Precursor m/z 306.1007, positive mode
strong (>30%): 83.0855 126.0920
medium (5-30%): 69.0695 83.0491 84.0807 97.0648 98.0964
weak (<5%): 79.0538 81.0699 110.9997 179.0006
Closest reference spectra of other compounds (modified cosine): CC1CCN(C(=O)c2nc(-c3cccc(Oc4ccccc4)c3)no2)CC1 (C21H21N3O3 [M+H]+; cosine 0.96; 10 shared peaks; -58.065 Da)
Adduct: [M+H]+
Neutral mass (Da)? 305.0931
Elemental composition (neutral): C15H16ClN3O2
Annotate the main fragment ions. 126.0920 C7H12NO+; 98.0964 C6H12N+; 97.0648 C6H9O+; 84.0807 C5H10N+; 83.0855 C6H11+
Diagnostic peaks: 84.0807 = tetrahydropyridinium (piperidine type)
Functional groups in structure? amide; benzene ring; piperidine; aryl chloride
Structure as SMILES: CC1CCN(C(=O)c2nc(-c3cccc(Cl)c3)no2)CC1
Instrument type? Bruker timsTOF Pro 2
Energy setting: 40 eV
Collision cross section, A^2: 173.4
